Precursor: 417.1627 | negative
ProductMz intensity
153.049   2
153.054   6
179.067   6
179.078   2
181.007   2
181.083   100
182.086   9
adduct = [M+HCOO]-
formula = C21H22F2N2O2
rdbe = 11
groups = amide, benzene ring, aryl fluoride
smiles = CC(=O)Nc1ccc(CNC(=O)C2(c3cc(F)cc(F)c3)CCCC2)cc1
instrument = Bruker timsTOF Pro 2
collision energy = 40 eV
ccs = 274.4
